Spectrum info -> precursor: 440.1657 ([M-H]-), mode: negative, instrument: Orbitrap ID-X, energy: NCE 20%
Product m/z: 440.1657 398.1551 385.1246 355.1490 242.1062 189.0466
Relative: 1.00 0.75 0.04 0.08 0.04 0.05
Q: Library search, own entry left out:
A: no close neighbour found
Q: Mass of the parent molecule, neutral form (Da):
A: 441.1722
Q: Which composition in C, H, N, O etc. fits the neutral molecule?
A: C23H27N3O4S
Q: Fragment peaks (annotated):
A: 398.1551 C21H24N3O3S-, 355.1490 C20H23N2O2S-, 242.1062 C14H14N2O2-
Q: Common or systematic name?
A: N-(3-ETHYL-4-{4-METHYL-3-[(2,4,6-TRIMETHYLPHENYL)SULFAMOYL]PHENYL}-1,2-OXAZOL-5-YL)ACETAMIDE
Q: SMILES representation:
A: S(=O)(=O)(Nc1c(C)cc(C)cc1C)c1cc(-c2c(CC)noc2NC(C)=O)ccc1C
